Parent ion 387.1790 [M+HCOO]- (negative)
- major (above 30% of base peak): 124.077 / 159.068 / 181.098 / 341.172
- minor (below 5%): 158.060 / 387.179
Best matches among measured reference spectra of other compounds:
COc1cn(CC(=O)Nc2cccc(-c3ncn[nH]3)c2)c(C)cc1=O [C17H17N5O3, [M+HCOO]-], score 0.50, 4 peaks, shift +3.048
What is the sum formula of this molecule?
C17H22N6O2
Which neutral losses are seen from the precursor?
CH2O2 (formic acid from the adduct) to 341.172
Count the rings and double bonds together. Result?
10
Functional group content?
amide; urea; pyridine; pyrazole
Identify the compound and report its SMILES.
CNC(=O)C1CCC(NC(=O)Nc2ccc(-n3cccn3)nc2)CC1
Compound:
N-methyl-4-({[6-(1H-pyrazol-1-yl)pyridin-3-yl]carbamoyl}amino)cyclohexane-1-carboxamide
Instrument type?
Bruker timsTOF Pro 2
CE:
20/40/60 eV combined
Collision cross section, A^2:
197.6
